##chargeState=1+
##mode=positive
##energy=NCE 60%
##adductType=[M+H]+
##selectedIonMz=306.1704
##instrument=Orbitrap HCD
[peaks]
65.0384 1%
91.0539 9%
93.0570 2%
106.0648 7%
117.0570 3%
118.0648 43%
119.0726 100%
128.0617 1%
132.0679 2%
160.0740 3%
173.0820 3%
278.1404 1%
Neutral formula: C18H19N5. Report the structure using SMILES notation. c1cc(NCc2ccc(C3CCC3)nc2)cc(-c2ncn[nH]2)c1.
